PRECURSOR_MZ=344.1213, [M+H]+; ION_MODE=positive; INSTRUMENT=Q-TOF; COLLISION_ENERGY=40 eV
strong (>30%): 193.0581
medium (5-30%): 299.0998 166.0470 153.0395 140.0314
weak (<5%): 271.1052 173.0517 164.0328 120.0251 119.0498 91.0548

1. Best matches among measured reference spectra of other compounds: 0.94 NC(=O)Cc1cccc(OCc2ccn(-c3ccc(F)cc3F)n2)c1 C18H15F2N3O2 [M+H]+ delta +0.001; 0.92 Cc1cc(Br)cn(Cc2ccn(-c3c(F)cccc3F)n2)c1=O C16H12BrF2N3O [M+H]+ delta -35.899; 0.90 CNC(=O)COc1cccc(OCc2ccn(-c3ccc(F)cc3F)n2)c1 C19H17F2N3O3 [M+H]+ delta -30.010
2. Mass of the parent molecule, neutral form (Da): 343.1132
3. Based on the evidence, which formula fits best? C18H15F2N3O2
4. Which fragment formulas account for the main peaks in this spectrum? 299.0998 C17H13F2N2O+, 193.0581 C10H7F2N2+
5. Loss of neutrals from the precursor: CH3NO (formamide (or NH3 + CO)) to 299.0998
6. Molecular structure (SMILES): NC(=O)Cc1cccc(OCc2ccn(-c3c(F)cccc3F)n2)c1
